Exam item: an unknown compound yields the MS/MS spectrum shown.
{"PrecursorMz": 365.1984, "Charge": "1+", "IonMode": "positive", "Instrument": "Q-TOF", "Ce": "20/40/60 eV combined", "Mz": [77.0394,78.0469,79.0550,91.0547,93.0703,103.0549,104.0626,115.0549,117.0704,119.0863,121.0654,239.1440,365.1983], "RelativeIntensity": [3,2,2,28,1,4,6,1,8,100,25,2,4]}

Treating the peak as [M+H]+ leaves a neutral of 365.1984 - 1.0073 = 364.1911 Da.
46 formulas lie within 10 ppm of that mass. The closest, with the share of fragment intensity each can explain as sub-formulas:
C18H25FN4O3 +0.2 ppm, 100%
C21H24N4O2 +3.3 ppm, 100%
C16H25ClN8 +5.6 ppm, 100%
C21H24N4O2 and C16H25ClN8 tie on the fragments. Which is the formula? C21H24N4O2 (+3.3 ppm, RDBE 12).
Consistent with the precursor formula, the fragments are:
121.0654 C8H9O+, loss of C13H16N4O
119.0863 C9H11+, loss of C12H14N4O2
117.0704 C9H9+, loss of C12H16N4O2
104.0626 C8H8+, loss of C13H17N4O2
103.0549 C8H7+, loss of C13H18N4O2
91.0547 C7H7+, loss of C14H18N4O2; benzyl/tropylium
77.0394 C6H5+, loss of C15H20N4O2; phenyl
Fragment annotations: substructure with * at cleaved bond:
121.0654 *Cc1cccc(OC)c1
119.0863 *Cc1ccc(CC)cc1
117.0704 *Cc1ccc(CC)cc1
104.0626 *c1ccc(CC)cc1
Here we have 1-[(4-ethylphenyl)methyl]-N-[(3-methoxyphenyl)methyl]-5-methyl-1H-1,2,3-triazole-4-carboxamide, C21H24N4O2, whose SMILES is CCc1ccc(Cn2nnc(C(=O)NCc3cccc(OC)c3)c2C)cc1.
